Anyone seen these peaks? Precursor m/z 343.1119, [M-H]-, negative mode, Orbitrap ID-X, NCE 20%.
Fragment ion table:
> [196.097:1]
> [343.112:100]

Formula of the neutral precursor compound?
C18H20N2O3S
Annotated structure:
Cc1sc(NC(=O)c2ccccc2)c(C(=O)N2CCOCC2)c1C
